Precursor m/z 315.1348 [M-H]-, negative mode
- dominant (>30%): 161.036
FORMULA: C17H20N2O4
PRECURSOR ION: C17H19N2O4-
GROUPS: ester; benzene ring
SMILES: O=C(CCn1[nH]c(=O)c2ccccc2c1=O)OC1CCCCC1
INSTRUMENT: Orbitrap ID-X
COLLISION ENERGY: 20% (normalized)
